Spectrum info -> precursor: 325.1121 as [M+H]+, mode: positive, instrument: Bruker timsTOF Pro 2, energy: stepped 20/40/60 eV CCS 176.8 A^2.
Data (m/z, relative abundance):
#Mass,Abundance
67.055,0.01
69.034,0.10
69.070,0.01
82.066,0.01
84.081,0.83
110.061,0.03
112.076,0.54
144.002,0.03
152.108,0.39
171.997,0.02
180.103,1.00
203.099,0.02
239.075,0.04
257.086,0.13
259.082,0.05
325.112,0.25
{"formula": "C16H18ClFN2O2", "groups": "amide; benzene ring; piperidine; aryl fluoride; aryl chloride", "name": "N-(4-chloro-3-fluorophenyl)-1-cyclopropanecarbonylpiperidine-3-carboxamide", "smiles": "C1CC1C(=O)N1CCCC(C(=O)Nc2ccc(Cl)c(F)c2)C1"}
